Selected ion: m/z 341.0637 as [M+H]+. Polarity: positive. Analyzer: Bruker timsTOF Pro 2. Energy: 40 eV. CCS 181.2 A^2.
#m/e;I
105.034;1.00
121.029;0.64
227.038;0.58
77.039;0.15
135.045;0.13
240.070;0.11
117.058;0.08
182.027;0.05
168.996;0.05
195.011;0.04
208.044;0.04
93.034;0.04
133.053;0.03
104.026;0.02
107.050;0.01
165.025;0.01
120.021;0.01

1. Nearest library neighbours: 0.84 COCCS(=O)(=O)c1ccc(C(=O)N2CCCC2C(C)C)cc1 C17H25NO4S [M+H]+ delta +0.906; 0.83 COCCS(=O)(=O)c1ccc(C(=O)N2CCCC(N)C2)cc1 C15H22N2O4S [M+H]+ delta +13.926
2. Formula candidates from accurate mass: C14H16N2O4S2 (+3.7 ppm), C12H5FN10O2 (-4.9 ppm), C9H20ClF2N2O3PS (-7.2 ppm), C14H11ClF2N4O2 (+7.5 ppm), C20H11F3S (+9.0 ppm); 118 CHNOPSFCl formulas within 10 ppm
3. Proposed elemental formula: C14H16N2O4S2
4. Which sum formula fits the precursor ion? C14H17N2O4S2+
5. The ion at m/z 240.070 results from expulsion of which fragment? C3H3NOS
6. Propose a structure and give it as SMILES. COCCS(=O)(=O)c1ccc(C(=O)N(C)c2nccs2)cc1
